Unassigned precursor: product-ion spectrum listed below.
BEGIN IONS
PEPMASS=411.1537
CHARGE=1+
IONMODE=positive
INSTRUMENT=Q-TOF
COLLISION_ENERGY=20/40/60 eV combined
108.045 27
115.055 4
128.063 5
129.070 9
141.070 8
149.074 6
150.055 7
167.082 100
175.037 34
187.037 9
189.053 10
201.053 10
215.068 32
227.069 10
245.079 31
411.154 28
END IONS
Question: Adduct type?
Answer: [M+H]+
Question: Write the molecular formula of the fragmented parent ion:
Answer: C20H22F3N2O4+
Question: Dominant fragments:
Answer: 245.079 C12H12F3O2+; 215.068 C11H10F3O+; 175.037 C8H6F3O+
Question: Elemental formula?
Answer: C20H21F3N2O4
Question: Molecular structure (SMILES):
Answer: O=C(CCc1ccc(=O)[nH]c1)NC1(c2cccc(OC(F)(F)F)c2)CCOCC1
